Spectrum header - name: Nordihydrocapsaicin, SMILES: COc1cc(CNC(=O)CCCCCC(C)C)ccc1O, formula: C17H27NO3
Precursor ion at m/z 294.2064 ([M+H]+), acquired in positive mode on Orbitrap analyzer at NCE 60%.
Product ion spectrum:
81.0695 : 3; 94.0409 : 8; 122.0358 : 24; 137.0593 : 100
